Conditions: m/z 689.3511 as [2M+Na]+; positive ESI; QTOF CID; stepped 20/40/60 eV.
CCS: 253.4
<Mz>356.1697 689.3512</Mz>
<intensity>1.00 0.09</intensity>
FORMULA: C16H23N5O3
RDBE: 8
